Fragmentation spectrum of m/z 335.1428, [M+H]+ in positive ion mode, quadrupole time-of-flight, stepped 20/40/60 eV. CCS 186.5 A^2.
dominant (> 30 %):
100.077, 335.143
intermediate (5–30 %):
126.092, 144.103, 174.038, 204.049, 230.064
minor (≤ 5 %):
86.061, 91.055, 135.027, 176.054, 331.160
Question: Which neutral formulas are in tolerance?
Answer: C17H22N2O3S (+1.2 ppm), C14H20F6O2 (-3.7 ppm), C10H23FN2O9 (-9.7 ppm); 62 CHNOPSFCl formulas within 10 ppm
Question: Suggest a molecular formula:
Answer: C17H22N2O3S
Question: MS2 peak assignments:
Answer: 144.103 C7H14NO2+; 126.092 C7H12NO+; 100.077 C5H10NO+
Question: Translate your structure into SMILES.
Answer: Cc1nc(-c2ccc(OCC(O)CN3CCOCC3)cc2)cs1
